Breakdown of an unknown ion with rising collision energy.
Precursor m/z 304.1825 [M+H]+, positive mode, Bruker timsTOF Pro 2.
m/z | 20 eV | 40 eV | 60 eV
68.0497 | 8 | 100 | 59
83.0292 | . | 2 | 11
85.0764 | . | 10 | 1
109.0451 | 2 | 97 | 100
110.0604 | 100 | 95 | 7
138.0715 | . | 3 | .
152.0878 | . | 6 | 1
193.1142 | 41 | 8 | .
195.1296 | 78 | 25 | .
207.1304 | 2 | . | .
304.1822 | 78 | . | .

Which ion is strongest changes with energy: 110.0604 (C6H8NO+) at the low end, 109.0451 (C7H6F+) at the high end.
{"formula": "C17H22FN3O", "smiles": "Cc1noc(C)c1CN1CCN(Cc2ccccc2F)CC1", "name": "1-[(3,5-dimethyl-1,2-oxazol-4-yl)methyl]-4-[(2-fluorophenyl)methyl]piperazine"}
